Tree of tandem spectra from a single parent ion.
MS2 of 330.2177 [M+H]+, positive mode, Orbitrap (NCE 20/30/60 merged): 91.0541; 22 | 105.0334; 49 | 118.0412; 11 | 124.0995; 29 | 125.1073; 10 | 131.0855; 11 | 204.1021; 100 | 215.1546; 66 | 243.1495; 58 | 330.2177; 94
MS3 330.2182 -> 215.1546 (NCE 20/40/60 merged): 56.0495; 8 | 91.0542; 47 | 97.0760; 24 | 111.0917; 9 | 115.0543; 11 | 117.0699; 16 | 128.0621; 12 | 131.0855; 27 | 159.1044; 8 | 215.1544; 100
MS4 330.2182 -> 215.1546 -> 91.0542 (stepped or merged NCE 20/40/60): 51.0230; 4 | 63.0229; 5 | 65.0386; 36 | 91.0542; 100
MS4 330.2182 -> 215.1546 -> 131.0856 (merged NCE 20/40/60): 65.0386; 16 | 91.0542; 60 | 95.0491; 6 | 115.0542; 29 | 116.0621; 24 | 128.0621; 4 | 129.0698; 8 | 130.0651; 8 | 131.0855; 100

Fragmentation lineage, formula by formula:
C19H28N3O2+ -(C5H9NO2)-> C14H19N2+ -(C7H12N2)-> C7H7+
C19H28N3O2+ -(C5H9NO2)-> C14H19N2+ -(C4H8N2)-> C10H11+
Question: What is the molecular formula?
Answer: C19H27N3O2
Question: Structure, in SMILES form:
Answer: O=C(c1ccc(CN2CCOCC2)cc1)N1CCN(C2CC2)CC1
Question: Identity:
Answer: Bavisant
